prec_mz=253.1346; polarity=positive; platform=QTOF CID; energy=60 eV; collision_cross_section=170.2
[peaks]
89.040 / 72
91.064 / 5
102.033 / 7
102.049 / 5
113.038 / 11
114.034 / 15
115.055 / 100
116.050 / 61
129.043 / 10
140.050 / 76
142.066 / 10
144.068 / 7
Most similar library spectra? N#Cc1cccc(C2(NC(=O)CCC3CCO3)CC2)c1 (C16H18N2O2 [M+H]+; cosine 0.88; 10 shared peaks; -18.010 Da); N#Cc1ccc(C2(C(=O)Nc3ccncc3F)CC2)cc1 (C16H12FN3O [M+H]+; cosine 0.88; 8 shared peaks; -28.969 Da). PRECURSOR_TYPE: [M+H-H2O]+. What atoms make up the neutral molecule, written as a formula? C16H18N2O2. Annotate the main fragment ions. 140.050 C10H6N+, 116.050 C8H6N+, 115.055 C9H7+, 114.034 C8H4N+, 113.038 C9H5+. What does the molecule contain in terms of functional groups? amide, alcohol, nitrile, benzene ring. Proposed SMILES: N#Cc1cccc(C2(NC(=O)CC3(O)CCC3)CC2)c1. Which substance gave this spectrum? N-[1-(3-cyanophenyl)cyclopropyl]-2-(1-hydroxycyclobutyl)acetamide.
